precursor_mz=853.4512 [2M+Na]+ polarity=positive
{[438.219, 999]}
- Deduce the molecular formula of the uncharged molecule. C23H33N3O2S
- Key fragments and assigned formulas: 438.219 C23H33N3NaO2S+
- Instrument: Bruker timsTOF Pro 2
- Collision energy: 60 eV
- CCS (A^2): 287.4
